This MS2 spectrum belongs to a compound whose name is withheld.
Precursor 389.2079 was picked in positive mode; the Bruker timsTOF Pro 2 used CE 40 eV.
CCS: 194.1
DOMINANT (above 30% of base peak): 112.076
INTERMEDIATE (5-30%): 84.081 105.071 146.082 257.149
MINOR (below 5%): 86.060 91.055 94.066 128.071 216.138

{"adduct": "[M+H]+", "neutral_mass": "388.1998", "precursor_ion": "C21H29N2O5+", "fragments": "257.149 C12H21N2O4+; 112.076 C6H10NO+; 105.071 C8H9+", "diagnostic_ions": "91.055 = benzyl/tropylium, 84.081 = tetrahydropyridinium (piperidine type)", "formula": "C21H28N2O5", "rdbe": "9", "groups": "carboxylic acid; amide; benzene ring; piperidine; morpholine", "smiles": "O=C(O)CC1CN(C(=O)C2CCN(C(=O)CCc3ccccc3)CC2)CCO1"}
